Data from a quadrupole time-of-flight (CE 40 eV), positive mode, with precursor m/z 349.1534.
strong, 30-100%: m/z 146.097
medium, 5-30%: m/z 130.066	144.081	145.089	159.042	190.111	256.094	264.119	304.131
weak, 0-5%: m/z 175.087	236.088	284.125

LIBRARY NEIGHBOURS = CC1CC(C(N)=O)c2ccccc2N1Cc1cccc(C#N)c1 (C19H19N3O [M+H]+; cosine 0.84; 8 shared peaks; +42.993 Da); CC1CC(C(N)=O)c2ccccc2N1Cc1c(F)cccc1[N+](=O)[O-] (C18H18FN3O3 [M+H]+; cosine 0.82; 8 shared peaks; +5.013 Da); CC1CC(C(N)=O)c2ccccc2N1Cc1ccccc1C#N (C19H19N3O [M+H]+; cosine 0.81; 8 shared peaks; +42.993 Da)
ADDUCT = [M+H]+
FORMULA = C19H19F3N2O
PRECURSOR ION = C19H20F3N2O+
FRAGMENTS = 304.131 C18H17F3N+, 256.094 C13H13F3NO+, 190.111 C11H14N2O+, 159.042 C8H6F3+
NEUTRAL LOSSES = CH3NO (formamide (or NH3 + CO)) to 304.131
GROUPS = amide, aniline nitrogen, benzene ring, trifluoromethyl
SMILES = CC1CC(C(N)=O)c2ccccc2N1Cc1ccccc1C(F)(F)F
